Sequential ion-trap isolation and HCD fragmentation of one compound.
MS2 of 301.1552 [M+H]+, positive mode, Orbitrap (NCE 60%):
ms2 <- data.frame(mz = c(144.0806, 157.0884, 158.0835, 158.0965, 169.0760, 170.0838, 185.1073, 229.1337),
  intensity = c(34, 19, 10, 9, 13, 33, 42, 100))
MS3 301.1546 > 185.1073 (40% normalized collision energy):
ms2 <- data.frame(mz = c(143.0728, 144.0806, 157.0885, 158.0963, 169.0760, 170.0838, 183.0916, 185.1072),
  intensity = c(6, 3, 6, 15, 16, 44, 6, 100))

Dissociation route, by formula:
C17H21N2O3+ -(C5H8O3)-> C12H13N2+
Which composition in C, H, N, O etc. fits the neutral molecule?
C17H20N2O3
SMILES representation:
CCOC(=O)c1cnc2ccc(C)cc2c1N1CCOCC1
